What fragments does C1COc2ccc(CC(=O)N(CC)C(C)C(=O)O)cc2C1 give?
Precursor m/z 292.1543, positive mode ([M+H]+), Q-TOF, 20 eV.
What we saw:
118.0871 100 | 147.0813 57 | 72.0811 13 | 292.1540 6
